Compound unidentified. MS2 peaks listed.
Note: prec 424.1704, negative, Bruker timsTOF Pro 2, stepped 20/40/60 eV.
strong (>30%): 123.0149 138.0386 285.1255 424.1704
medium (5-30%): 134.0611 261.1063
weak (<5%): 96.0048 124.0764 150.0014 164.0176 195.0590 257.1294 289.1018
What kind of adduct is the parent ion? [M-H]-
Which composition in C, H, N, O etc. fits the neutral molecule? C23H27N3O3S
SMILES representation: CSc1cccc(NC(=O)CN2CCCCC2C(=O)Nc2ccc3c(c2)CCO3)c1
Q: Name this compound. N-(2,3-dihydro-1-benzofuran-5-yl)-1-({[3-(methylsulfanyl)phenyl]carbamoyl}methyl)piperidine-2-carboxamide
